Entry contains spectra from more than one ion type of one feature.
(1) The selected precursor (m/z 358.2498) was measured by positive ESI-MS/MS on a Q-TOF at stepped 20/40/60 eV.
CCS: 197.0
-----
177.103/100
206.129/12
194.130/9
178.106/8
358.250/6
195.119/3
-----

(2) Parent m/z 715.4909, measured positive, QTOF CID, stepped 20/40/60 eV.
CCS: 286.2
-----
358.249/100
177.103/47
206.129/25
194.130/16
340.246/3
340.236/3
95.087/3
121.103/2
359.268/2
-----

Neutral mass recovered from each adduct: 357.2425 from 358.2498 as [M+H]+; 357.2418 from 715.4909 as [2M+H]+.
Q: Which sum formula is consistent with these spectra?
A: C21H31N3O2
Q: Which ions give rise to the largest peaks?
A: from the [2M+H]+ precursor, 358.249 C21H32N3O2+, 206.129 C11H16N3O+, 194.130 C10H16N3O+, 177.103 C10H13N2O+
Q: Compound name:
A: 2-(3-cyclohexyl-1H-pyrazole-5-carbonyl)-1-(oxan-4-yl)-2-azaspiro[3.3]heptane
Q: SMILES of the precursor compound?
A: C1(C2N(C(=O)c3cc(C4CCCCC4)n[nH]3)CC23CCC3)CCOCC1
